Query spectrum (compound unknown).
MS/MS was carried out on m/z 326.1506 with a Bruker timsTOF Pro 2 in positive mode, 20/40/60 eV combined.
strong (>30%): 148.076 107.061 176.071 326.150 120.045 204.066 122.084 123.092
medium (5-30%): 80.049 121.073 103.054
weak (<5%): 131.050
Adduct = [M+H]+
Precursor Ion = C18H20N3O3+
Fragments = 204.066 C11H10NO3+, 176.071 C10H10NO2+, 148.076 C9H10NO+, 123.092 C7H11N2+, 122.084 C7H10N2+, 120.045 C7H6NO+, 107.061 C6H7N2+, 80.049 C5H6N+
Formula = C18H19N3O3
Smiles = CC1Oc2ccccc2N(CC(=O)N(C)Cc2ccncc2)C1=O
